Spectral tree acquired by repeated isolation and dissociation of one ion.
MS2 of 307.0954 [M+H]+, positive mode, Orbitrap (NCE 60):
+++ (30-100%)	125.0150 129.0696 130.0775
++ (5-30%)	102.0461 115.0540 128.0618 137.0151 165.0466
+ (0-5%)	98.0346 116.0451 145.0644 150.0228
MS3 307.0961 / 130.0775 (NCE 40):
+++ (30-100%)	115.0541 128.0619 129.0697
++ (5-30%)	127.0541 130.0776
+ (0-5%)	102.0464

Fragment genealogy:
C14H16ClN4O2+, minus C4H6ClN4O2 gives C10H10+
Question: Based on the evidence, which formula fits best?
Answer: C14H15ClN4O2
Question: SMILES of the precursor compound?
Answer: O=C(NCc1n[nH]c(=O)[nH]1)C1(c2cccc(Cl)c2)CCC1
